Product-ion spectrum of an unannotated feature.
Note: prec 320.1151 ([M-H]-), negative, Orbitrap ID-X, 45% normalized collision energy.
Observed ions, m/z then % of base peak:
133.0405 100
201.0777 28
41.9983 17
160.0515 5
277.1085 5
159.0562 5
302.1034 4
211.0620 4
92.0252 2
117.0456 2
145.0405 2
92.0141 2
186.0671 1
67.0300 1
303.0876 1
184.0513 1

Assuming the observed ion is [M-H]-, M is 320.1151 + 1.0073 = 321.1224 Da.
A 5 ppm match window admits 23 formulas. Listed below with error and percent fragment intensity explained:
C17H15N5O2 -0.6 ppm, 100%
C9H19N7O4S +1.4 ppm, 93%
C14H16FN5O3 -4.2 ppm, 94%
m/z 277.1085 fits C16H13N4O- from C17H15N5O2 but has no sub-formula in C14H16FN5O3.
Since C17H15N5O2 explains more fragment intensity than any rival, it was chosen (-0.6 ppm, RDBE 13).
Main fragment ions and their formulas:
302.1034 C17H12N5O-, loss of water (H2O)
277.1085 C16H13N4O-, loss of isocyanic acid (CHNO)
211.0620 C11H7N4O-, loss of C6H7NO
201.0777 C10H9N4O-, loss of C7H5NO
133.0405 C7H5N2O-, loss of C10H9N3O
41.9983 CNO-, loss of C16H14N4O; cyanate
Which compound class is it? Benzoic acids and derivatives
These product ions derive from NC(=O)c1ccccc1Nc1ccnc(Nc2cccc(O)c2)n1, molecular formula C17H15N5O2.
